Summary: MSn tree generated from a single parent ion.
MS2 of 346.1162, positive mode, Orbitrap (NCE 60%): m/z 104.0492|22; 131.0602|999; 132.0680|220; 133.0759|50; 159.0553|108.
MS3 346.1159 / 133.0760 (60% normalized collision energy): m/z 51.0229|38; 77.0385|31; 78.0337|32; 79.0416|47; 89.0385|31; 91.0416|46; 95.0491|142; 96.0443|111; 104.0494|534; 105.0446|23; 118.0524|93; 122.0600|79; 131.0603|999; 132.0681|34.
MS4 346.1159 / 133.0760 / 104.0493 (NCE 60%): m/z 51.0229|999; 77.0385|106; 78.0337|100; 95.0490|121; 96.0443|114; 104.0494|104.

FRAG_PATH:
C18H15F3N3O+, minus C10H6F3NO gives C8H9N2+, minus CH3N gives C7H6N+
{"adduct": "[M+H]+", "formula": "C18H14F3N3O", "smiles": "O=C(Cc1c[nH]c2ncccc12)N1CCc2c1cccc2C(F)(F)F"}
